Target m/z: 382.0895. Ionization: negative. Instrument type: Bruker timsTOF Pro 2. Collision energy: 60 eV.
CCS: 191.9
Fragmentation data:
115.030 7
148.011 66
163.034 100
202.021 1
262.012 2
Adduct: [M+HCOO]-
Formula: C15H19N3O2S2
Groups: amide, thiophene, pyrazole
Smiles: C(=O)(NCC1(S(C)=O)CCC1)c1cn(C)nc1-c1cccs1
